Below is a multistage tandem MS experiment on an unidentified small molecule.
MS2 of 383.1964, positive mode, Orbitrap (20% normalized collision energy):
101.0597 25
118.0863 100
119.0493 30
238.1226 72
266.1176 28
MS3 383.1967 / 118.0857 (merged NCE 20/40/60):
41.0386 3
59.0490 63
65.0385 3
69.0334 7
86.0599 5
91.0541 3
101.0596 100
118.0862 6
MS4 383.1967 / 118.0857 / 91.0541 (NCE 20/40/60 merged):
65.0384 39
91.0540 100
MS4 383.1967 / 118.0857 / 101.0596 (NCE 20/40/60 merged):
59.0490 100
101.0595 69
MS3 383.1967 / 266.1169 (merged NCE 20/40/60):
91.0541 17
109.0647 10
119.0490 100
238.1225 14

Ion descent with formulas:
C22H27N2O4+, minus C17H15NO2 gives C5H12NO2+, minus H3N gives C5H9O2+
C22H27N2O4+, minus C5H11NO2 gives C17H16NO2+
{"adduct": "[M+H]+", "formula": "C22H26N2O4", "smiles": "COC(=O)CCCNC(=O)C(Cc1ccccc1)NC(=O)c1ccc(C)cc1"}
